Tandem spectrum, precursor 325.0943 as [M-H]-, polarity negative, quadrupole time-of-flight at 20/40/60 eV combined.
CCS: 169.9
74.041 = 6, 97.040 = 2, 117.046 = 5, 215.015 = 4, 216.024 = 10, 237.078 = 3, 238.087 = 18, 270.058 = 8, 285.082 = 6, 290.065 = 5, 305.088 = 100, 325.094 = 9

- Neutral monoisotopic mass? 326.1013
- Predicted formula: C14H16F2N4OS
- Elemental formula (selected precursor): C14H15F2N4OS-
- What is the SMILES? CSc1cnn(-c2ccccc2)c1NC(=O)N(C)CC(F)F
- State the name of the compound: 3-(2,2-difluoroethyl)-3-methyl-1-[4-(methylsulfanyl)-1-phenyl-1H-pyrazol-5-yl]urea
